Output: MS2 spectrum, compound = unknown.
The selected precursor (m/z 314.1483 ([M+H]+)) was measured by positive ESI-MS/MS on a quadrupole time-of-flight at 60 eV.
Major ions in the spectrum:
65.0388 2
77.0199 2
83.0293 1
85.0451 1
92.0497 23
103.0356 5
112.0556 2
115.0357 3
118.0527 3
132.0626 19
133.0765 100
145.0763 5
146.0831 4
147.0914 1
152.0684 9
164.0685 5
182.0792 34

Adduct [M+H]+ -> M = 314.1483 - 1.0073 = 313.1410 Da
For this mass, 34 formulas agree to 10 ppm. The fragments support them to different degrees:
C10H16FN9O2 -0.2 ppm, 85%
C15H18F3N3O +2.6 ppm, 89%
C13H15N9O +3.4 ppm, 82%
m/z 77.0199 cannot arise from C10H16FN9O2, but from C15H18F3N3O it is readily C3H3F2+.
The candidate C15H18F3N3O wins on explained fragment intensity; error +2.6 ppm, RDBE 7.
MS2 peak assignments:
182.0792 C7H11F3NO+, loss of C8H8N2
164.0685 C7H9F3N+, loss of C8H10N2O
152.0684 C6H9F3N+, loss of C9H10N2O
146.0831 C9H10N2+, loss of C6H9F3NO
145.0763 C9H9N2+, loss of C6H10F3NO
133.0765 C8H9N2+, loss of C7H10F3NO
132.0626 C6H8F2N+, loss of C9H11FN2O
103.0356 C5H5F2+, loss of C10H14FN3O
92.0497 C6H6N+, loss of C9H13F3N2O
Fragment-to-structure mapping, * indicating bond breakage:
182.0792 *CN1CCC(O)(C(F)(F)F)CC1
164.0685 *CN1CCC(*)(C(F)(F)F)CC1
152.0684 *N1CCC(*)(C(F)(F)F)CC1
146.0831 *Cc1cnc2ccc(C)cn12
ID: Cc1ccc2ncc(CN3CCC(O)(C(F)(F)F)CC3)n2c1  FORMULA: C15H18F3N3O
